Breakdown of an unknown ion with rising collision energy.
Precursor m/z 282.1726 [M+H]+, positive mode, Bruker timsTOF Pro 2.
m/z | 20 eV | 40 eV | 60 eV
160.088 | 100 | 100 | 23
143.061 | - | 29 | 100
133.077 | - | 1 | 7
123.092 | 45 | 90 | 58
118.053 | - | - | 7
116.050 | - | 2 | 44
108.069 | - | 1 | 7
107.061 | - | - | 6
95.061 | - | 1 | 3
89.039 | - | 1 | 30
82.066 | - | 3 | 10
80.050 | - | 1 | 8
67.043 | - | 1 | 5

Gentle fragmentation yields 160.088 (C9H10N3+) as the main ion, while stronger fragmentation makes 143.061 (C9H7N2+) the main ion.
{"formula": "C16H19N5", "smiles": "C(C)(Nc1ncnc2ccc(C)cc12)c1cn(C)nc1C"}
